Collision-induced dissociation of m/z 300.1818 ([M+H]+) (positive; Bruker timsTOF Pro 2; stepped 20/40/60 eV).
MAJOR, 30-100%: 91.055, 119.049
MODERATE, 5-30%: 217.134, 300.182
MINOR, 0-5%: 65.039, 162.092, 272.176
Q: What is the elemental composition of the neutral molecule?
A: C16H21N5O
Q: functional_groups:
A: amide, tertiary amine, benzene ring, piperazine
Q: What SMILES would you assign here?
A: Cc1ccc(C(=O)N2CCN(Cc3cnnn3C)CC2)cc1
